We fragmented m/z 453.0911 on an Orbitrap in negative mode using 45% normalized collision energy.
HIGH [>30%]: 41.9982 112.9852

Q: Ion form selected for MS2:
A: [M-H]-
Q: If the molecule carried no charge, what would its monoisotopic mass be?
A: 454.0981
Q: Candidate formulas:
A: C18H22N4O6S2 (+0.7 ppm), C23H16F2N2O6 (+1.6 ppm), C14H23Cl2F3N4O5 (-3.0 ppm), C12H23F4N6O2PS2 (-3.1 ppm); 187 CHNOPSFCl formulas within 5 ppm
Q: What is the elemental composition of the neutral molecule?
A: C18H22N4O6S2
Q: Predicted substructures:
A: amide, aniline nitrogen, sulfonamide, benzene ring, morpholine
Q: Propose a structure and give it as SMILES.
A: Cn1cc(S(=O)(=O)N2CCOCC2)cc1C(=O)NS(=O)(=O)N1CCc2ccccc21
